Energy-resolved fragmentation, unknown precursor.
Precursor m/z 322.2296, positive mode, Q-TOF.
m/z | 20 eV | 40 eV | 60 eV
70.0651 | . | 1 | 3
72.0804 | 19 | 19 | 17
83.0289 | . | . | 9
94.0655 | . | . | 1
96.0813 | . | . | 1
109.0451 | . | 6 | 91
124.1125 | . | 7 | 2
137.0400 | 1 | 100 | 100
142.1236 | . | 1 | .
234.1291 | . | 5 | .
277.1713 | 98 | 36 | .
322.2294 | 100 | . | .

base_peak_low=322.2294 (C18H29FN3O+); base_peak_high=137.0400 (C8H6FO+)
{"adduct": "[M+H]+", "fragments": "277.1713 C16H22FN2O+; 137.0400 C8H6FO+; 109.0451 C7H6F+; 72.0804 C4H10N+", "formula": "C18H28FN3O", "smiles": "Cc1cc(F)ccc1C(=O)NCC1CCN(CCN(C)C)CC1"}
